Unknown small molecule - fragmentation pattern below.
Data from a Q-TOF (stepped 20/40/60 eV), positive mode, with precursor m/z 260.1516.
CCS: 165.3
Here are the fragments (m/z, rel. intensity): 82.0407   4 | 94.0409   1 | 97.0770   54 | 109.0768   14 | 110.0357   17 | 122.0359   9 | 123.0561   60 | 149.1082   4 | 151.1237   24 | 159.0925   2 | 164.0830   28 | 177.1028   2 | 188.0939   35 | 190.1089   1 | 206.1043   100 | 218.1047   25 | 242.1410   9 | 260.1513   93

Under [M+H]+, neutral M equals 260.1516 - 1.0073 = 259.1443 Da.
Within 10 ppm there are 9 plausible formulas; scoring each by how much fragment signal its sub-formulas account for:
C10H18FN5O2 -0.5 ppm, 48%
C11H22N3O2P -2.5 ppm, 46%
C13H17N5O +3.9 ppm, 100%
C8H17F4N5 +8.9 ppm, 48%
C10H21N5OS -9.1 ppm, 46%
The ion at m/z 123.0561 discriminates the candidates: C13H17N5O gives C6H7N2O+, while C8H17F4N5 offers no subformula.
Taking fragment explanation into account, C13H17N5O ranks highest (+3.9 ppm; RDBE 8).
Product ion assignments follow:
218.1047 C10H12N5O+, loss of C3H6
206.1043 C9H12N5O+, loss of C4H6
188.0939 C9H10N5+, loss of C4H8O
164.0830 C8H10N3O+, loss of C5H8N2
123.0561 C6H7N2O+, loss of C7H11N3
122.0359 C5H4N3O+, loss of C8H14N2
110.0357 C4H4N3O+, loss of C9H14N2
109.0768 C6H9N2+, loss of C7H9N3O
97.0770 C5H9N2+, loss of C8H9N3O
In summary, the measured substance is Cc1cc(C(=O)Nc2ccnn2CC2CC2)n(C)n1, of composition C13H17N5O.
Similar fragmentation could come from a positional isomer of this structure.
